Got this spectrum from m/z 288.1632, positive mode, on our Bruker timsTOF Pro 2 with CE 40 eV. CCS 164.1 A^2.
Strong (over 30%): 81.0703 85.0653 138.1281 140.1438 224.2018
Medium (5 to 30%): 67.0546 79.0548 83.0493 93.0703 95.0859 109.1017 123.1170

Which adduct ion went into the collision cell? [M+H]+. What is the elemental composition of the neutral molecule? C14H25NO3S. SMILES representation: CC1CCC2(CCN(S(=O)(=O)C3CCOC3C)C2)C1. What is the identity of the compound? 7-methyl-2-[(2-methyloxolan-3-yl)sulfonyl]-2-azaspiro[4.4]nonane.
